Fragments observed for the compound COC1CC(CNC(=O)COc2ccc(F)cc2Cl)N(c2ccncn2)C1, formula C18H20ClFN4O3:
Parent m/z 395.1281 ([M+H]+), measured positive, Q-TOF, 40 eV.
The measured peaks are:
ions <- data.frame(mz = c(82.066, 96.056, 108.056, 109.064, 120.056, 121.064, 133.065, 138.067, 146.072, 148.088, 149.096, 152.082, 159.080, 160.088, 177.114, 178.098, 192.113, 207.125, 219.125, 395.129),
  abundance = c(63, 112, 109, 179, 128, 67, 458, 232, 165, 110, 175, 226, 139, 601, 69, 429, 543, 93, 1000, 314),
  ann = c("C5H8N+", "C4H6N3+", NA, NA, "C6H6N3+", NA, NA, NA, NA, NA, NA, "C7H10N3O+", NA, NA, "C9H13N4+", NA, "C10H14N3O+", "C10H15N4O+", NA, "C18H21ClFN4O3+"))
CCS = 187.4
